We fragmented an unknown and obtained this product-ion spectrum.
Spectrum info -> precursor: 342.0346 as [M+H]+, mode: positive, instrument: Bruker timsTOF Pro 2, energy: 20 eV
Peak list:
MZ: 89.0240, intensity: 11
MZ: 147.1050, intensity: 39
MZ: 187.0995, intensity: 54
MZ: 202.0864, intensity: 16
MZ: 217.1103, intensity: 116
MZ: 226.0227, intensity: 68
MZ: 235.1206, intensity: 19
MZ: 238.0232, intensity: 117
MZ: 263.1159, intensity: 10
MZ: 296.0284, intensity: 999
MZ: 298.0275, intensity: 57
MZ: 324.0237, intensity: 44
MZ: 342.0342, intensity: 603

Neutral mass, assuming [M+H]+: 342.0346 - 1.0073 = 341.0273 Da.
The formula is C14H16BrNO4 (+3.1 ppm, RDBE 7).
Observed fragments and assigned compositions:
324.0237 C14H15BrNO3+, loss of water (H2O)
296.0284 C13H15BrNO2+, loss of formic acid (or H2O + CO) (CH2O2)
238.0232 C11H13BrN+, loss of C3H4O4
226.0227 C10H13BrN+, loss of C4H4O4
217.1103 C13H15NO2+, loss of CH2BrO2
187.0995 C12H13NO+, loss of C2H4BrO3
147.1050 C10H13N+, loss of C4H4BrO4
Matched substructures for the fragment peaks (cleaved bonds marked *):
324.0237 *C(=O)COCC(=O)N1CC(C)(C)c2cc(Br)ccc21
296.0284 *COCC(=O)N1CC(C)(C)c2cc(Br)ccc21
226.0227 *N1CC(C)(C)c2cc(Br)ccc21
217.1103 *COCC(=O)N1CC(C)(C)c2cc(*)ccc21
Result: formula C14H16BrNO4, SMILES CC1(C)CN(C(=O)COCC(=O)O)c2ccc(Br)cc21
